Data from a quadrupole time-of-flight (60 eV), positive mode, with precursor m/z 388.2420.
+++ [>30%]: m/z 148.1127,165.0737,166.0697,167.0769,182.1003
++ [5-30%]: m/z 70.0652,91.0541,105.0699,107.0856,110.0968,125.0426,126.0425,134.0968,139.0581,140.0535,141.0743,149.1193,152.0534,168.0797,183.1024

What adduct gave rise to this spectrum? [M+H]+
So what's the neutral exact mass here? 387.2344
Which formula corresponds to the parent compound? C22H33N3OS
Count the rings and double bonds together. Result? 8
Enter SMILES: C1(O)CCN(Cc2ccccc2CNC(C)c2sc(C(C)(C)C)nc2C)C1
